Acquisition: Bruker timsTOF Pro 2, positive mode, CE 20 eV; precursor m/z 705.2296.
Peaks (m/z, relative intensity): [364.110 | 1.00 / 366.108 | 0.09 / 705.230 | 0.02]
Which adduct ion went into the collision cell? [2M+Na]+
Top-ranked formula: C18H19N3O2S
